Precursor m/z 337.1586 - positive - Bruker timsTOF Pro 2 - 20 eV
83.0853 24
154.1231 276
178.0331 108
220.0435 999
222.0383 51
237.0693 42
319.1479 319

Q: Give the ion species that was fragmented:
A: [M+H]+
Q: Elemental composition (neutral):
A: C17H24N2O3S
Q: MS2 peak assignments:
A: 319.1479 C17H23N2O2S+; 237.0693 C11H13N2O2S+; 220.0435 C11H10NO2S+; 178.0331 C9H8NOS+; 154.1231 C9H16NO+
Q: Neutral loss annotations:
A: H2O (water) to 319.1479
Q: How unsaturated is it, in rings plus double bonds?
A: 7
Q: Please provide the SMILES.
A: CC(C)C(C)(O)CNC(=O)CCN1C(=O)CSc2ccccc21
